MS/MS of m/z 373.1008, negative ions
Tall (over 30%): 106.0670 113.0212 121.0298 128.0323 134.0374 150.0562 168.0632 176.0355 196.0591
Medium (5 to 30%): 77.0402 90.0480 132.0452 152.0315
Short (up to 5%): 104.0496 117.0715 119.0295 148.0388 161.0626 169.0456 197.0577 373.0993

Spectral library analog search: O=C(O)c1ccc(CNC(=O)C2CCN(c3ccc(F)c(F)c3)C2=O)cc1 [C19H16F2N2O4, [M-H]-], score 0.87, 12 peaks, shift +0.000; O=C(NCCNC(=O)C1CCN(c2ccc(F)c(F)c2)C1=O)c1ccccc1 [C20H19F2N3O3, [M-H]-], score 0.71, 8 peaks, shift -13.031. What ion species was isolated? [M-H]-. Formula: C19H16F2N2O4. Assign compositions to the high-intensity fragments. 196.0591 C10H8F2NO-; 176.0355 C9H6NO3-; 168.0632 C9H8F2N-; 150.0562 C8H8NO2-; 134.0374 C8H6O2-; 128.0323 C6H4F2N-; 121.0298 C7H5O2-; 113.0212 C6H3F2-. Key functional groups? carboxylic acid; amide; lactam; benzene ring; aryl fluoride. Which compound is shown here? 4-({[1-(3,5-difluorophenyl)-2-oxopyrrolidin-3-yl]formamido}methyl)benzoic acid. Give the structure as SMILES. O=C(O)c1ccc(CNC(=O)C2CCN(c3cc(F)cc(F)c3)C2=O)cc1. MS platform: Bruker timsTOF Pro 2. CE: 40 eV. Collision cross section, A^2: 191.8.
